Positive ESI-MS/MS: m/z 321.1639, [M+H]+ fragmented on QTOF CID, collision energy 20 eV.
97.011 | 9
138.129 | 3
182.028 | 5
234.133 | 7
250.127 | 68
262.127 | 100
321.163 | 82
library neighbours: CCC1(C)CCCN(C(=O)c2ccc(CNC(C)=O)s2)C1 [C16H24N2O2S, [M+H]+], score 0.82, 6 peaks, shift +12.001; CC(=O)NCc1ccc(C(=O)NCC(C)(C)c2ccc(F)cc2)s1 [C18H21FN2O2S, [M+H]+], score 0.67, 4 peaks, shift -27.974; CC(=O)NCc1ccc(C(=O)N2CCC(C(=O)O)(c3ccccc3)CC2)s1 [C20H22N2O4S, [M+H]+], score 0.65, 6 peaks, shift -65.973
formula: C17H24N2O2S
rdbe: 7
groups: amide; piperidine; thiophene
smiles: CC(=O)NCc1ccc(C(=O)N2CCC(C)C3(CCC3)C2)s1
